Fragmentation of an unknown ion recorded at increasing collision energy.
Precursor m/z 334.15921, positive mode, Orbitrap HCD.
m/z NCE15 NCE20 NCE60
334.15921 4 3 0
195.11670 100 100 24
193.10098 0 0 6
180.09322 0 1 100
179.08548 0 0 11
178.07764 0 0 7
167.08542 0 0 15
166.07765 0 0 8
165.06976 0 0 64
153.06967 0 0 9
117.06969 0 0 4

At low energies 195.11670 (C15H15+) dominates the spectrum; 180.09322 (C14H12+) does so at high energies.
adduct: [M+H]+
formula: C22H20FNO
smiles: Cc1ccc(C)c(C(NC(=O)c2ccc(F)cc2)c2ccccc2)c1
